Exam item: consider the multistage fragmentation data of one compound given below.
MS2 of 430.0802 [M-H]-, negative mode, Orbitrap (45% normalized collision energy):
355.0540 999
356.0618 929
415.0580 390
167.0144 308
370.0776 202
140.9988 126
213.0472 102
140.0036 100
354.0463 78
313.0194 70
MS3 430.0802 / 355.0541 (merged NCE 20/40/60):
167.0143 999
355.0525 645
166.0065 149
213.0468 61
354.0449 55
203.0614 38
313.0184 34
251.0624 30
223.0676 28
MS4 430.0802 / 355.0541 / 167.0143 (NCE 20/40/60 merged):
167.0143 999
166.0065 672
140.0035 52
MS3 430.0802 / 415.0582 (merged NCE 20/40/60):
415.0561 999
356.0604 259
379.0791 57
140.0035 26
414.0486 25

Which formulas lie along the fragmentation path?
C21H18ClFN3O2S-, minus CH3 gives C20H15ClFN3O2S-
Q: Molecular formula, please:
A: C21H19ClFN3O2S
Q: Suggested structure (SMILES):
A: C1CN(C(=O)c2cnc3ccc(F)cc3c2Nc2ccc(OC)c(Cl)c2)CCS1
